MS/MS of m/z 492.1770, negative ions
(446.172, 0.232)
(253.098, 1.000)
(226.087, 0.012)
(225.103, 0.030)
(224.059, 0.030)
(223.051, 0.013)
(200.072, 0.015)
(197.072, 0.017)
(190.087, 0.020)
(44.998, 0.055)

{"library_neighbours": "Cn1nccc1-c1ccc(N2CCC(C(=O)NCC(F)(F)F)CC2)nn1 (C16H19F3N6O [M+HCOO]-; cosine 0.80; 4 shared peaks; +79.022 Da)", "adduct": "[M+HCOO]-", "neutral_mass": "447.1794", "formula": "C25H25N3O5", "rdbe": "15", "smiles": "CCN1C(=O)c2cc(NC(=O)NCc3ccc(OC)c(OC)c3)ccc2Oc2ccccc21", "instrument": "Orbitrap ID-X, MSn scans merged into one pseudo-MS2", "collision_energy": "merged NCE 15/20/40/60"}
